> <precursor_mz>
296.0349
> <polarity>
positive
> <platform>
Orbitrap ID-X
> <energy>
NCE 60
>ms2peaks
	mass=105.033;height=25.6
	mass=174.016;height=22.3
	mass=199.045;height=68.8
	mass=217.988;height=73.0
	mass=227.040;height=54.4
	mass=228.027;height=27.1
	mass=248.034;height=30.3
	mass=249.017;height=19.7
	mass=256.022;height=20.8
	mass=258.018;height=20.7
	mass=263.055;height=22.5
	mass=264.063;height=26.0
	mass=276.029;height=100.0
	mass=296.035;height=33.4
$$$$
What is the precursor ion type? [M+H-H2O]+. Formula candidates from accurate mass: C14H10F3NO2S (-0.8 ppm), C7H14ClF2NO8 (+1.9 ppm), C9H13F6NS2 (-3.7 ppm); 34 CHNOPSFCl formulas within 5 ppm. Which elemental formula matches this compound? C14H10F3NO2S. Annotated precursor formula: C14H9F3NOS+. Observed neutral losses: FH (hydrogen fluoride) to 276.029. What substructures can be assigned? carboxylic acid, aniline nitrogen, benzene ring, trifluoromethyl. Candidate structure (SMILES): c1cccc(C(=O)O)c1Sc1ccc(C(F)(F)F)cc1N.
